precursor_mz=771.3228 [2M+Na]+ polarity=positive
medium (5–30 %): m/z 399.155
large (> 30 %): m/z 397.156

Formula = C20H26N2O3S
Instrument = Bruker timsTOF Pro 2
Collision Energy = 40 eV
Ccs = 271.6
